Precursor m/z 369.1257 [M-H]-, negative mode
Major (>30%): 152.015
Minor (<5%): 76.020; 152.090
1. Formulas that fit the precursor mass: C20H19FN2O4 (+0.2 ppm), C18H24F2N2S2 (-5.2 ppm), C20H20ClFN4 (-8.3 ppm); 105 CHNOPSFCl formulas within 10 ppm
2. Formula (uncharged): C20H19FN2O4
3. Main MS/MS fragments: 152.015 C7H3FNO2-
4. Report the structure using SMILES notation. O=C(Nc1cc(F)ccc1OCC1CC1)c1cccc(N2CCOC2=O)c1
5. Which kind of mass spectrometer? Bruker timsTOF Pro 2
6. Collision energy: 60 eV
7. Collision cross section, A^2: 190.0
